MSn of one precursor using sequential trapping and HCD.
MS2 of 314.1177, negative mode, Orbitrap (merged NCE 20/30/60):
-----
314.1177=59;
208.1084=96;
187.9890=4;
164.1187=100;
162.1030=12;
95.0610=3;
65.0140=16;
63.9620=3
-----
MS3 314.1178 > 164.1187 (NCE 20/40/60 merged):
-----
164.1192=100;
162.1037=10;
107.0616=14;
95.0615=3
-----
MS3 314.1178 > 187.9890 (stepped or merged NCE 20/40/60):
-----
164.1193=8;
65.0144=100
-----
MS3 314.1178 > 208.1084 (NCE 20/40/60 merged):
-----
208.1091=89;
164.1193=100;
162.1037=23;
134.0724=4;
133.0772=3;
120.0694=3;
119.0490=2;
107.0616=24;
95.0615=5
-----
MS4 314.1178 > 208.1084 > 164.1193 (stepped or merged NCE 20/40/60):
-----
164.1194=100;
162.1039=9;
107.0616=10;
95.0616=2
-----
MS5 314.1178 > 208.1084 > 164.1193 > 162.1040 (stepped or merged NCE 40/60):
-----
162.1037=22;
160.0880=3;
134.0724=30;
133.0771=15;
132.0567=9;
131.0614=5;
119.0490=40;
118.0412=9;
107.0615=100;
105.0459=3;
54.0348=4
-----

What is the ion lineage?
C13H20N3O4S- -(C4H6O4S)-> C9H14N3-
C13H20N3O4S- -(C3H6O2S)-> C10H14N3O2- -(CO2)-> C9H14N3- -(H2)-> C9H12N3-
1. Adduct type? [M-H]-
2. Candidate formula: C13H21N3O4S
3. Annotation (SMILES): CCCS(=O)(=O)N1CCCC(c2nc(C(=O)O)c(C)[nH]2)C1
